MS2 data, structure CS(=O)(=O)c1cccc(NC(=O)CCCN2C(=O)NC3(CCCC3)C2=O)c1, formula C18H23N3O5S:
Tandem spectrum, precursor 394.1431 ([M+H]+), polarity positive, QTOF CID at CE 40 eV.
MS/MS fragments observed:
(86.0605 20) "C4H8NO+"
(95.0494 11) "C6H7O+"
(139.0870 7) "C7H11N2O+"
(152.1078 10) "C9H14NO+"
(167.1184 30) "C9H15N2O+"
(180.1028 8) "C10H14NO2+"
(195.1135 100) "C10H15N2O2+"
(223.1080 8) "C11H15N2O3+"
CCS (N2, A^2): 199.4
